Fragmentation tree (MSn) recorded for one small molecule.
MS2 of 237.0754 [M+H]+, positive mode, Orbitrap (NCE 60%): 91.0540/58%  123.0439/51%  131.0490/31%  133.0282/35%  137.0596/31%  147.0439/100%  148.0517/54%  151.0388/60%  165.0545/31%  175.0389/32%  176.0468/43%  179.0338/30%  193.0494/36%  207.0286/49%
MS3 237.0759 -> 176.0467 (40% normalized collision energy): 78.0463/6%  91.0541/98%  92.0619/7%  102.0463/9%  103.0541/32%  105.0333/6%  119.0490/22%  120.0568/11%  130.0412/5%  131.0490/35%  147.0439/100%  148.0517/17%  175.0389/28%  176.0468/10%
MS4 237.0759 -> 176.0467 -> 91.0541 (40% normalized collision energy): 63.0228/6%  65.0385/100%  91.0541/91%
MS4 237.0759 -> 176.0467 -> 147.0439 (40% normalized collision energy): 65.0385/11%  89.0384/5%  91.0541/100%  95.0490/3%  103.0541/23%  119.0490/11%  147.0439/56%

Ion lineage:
C12H13O5+ -(C2H5O2)-> C10H8O3+ -(CHO)-> C9H7O2+
- From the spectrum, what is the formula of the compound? C12H12O5
- Compound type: Coumarins and derivatives
- Proposed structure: COc1cc2ccc(=O)oc2c(OC)c1OC
- Best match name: Dimethylfraxetin
